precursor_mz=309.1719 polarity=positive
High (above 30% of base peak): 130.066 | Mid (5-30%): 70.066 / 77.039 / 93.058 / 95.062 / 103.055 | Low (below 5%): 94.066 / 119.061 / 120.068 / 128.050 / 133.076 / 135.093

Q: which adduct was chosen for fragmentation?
[M+H]+
Neutral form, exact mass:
308.1637
Possible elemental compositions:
C15H21FN4O2 (-0.7 ppm), C18H20N4O (+3.0 ppm), C8H18F2N10O (+4.3 ppm), C10H24N6O3S (+5.1 ppm); 23 CHNOPSFCl formulas within 10 ppm
What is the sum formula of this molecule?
C18H20N4O
Which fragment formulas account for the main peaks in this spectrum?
135.093 C8H11N2+, 130.066 C9H8N+, 128.050 C9H6N+, 95.062 C5H7N2+, 94.066 C6H8N+, 93.058 C6H7N+, 77.039 C6H5+, 70.066 C4H8N+
Structure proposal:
C1(c2cnn(C)c2)CCCN1C(=O)Cc1c[nH]c2ccccc12
Instrument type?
Bruker timsTOF Pro 2
Which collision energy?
60 eV
CCS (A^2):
175.8
